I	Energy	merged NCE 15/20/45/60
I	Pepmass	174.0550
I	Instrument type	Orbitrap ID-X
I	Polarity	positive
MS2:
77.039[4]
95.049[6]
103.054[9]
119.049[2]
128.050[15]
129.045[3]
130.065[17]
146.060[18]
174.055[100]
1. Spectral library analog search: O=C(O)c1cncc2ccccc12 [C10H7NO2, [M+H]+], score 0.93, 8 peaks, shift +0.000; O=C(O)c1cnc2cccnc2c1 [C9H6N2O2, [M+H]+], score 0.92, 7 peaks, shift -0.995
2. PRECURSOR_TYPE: [M+H]+
3. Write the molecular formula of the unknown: C10H7NO2
4. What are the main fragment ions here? 146.060 C9H8NO+, 130.065 C9H8N+, 128.050 C9H6N+, 77.039 C6H5+
5. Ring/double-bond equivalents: 8
6. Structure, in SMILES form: O=C(O)c1cnc2ccccc2c1
7. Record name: Quinoline-3-carboxylic acid
8. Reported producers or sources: Portulaca oleracea
